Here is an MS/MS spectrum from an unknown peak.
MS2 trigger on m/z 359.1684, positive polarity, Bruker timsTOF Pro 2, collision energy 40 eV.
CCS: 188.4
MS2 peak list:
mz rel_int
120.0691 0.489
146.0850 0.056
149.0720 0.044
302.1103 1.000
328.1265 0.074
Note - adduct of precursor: [M+H]+
Formula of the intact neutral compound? C19H20F2N4O
How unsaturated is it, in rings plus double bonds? 11
Give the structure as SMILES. N1(C)CCN(c2cc(C(=O)N3CCc4c(F)cc(F)cc43)ccn2)CC1
